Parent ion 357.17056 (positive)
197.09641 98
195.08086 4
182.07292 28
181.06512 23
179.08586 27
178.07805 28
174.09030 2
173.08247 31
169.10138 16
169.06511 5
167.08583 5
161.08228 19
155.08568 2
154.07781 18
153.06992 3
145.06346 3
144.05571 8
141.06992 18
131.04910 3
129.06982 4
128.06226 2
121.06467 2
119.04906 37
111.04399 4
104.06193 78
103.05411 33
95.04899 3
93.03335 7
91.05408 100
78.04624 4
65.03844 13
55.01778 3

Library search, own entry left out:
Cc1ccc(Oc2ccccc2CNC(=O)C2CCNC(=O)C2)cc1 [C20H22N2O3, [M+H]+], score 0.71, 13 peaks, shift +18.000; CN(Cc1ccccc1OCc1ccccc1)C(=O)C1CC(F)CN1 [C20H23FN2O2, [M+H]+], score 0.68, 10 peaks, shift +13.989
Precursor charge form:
[M+H]+
What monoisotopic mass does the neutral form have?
356.1637
Formulas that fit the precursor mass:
C16H27F3O3S (0.0 ppm), C22H20N4O (-1.2 ppm), C19H29FOS2 (-3.1 ppm), C15H26F2O7 (-3.9 ppm), C10H23F2N8O2P (-4.7 ppm); 31 CHNOPSFCl formulas within 5 ppm
Which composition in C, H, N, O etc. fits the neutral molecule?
C22H20N4O
Is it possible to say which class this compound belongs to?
Benzene and substituted derivatives / Diphenylethers
What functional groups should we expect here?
aniline nitrogen; benzene ring; pyrimidine
Structure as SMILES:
Nc1ccc2ncnc(NCCc3ccc(Oc4ccccc4)cc3)c2c1
MS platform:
Orbitrap ID-X
CE:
NCE 60
